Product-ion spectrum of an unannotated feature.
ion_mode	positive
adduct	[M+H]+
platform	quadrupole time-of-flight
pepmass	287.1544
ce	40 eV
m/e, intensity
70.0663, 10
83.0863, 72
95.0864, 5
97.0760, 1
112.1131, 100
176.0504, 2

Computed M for [M+H]+: 287.1544 - 1.0073 = 286.1471
Accurate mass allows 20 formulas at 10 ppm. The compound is C12H22N4O2S (+2.7 ppm, 4 rings plus double bonds).
Main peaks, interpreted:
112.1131 C7H14N+, loss of C5H9N3O2S
95.0864 C7H11+, loss of C5H12N4O2S
83.0863 C6H11+, loss of C6H12N4O2S
70.0663 C4H8N+, loss of C8H15N3O2S
Hit: N-(3,3-dimethylpiperidin-4-yl)-1,4-dimethyl-1H-pyrazole-5-sulfonamide, C12H22N4O2S, Cc1cnn(C)c1S(=O)(=O)NC1CCNCC1(C)C
